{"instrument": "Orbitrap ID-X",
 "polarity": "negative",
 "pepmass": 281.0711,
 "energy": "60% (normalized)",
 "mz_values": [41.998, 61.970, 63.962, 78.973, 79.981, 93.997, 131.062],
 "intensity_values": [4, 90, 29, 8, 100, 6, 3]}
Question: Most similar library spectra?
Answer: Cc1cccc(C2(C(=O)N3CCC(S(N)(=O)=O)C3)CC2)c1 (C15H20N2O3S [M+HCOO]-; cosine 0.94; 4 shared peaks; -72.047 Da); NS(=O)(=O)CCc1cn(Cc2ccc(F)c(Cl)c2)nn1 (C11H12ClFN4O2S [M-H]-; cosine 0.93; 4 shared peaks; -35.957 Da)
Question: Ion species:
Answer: [M-H]-
Question: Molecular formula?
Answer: C11H14N4O3S
Question: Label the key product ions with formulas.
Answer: 131.062 C8H7N2-; 93.997 CH4NO2S-; 79.981 H2NO2S-; 78.973 HNO2S-; 63.962 O2S-; 61.970 NOS-; 41.998 CNO-
Question: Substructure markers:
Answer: 41.998 = cyanate
Question: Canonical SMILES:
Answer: Cc1c(C(=O)NCCS(N)(=O)=O)ccc2cncn12
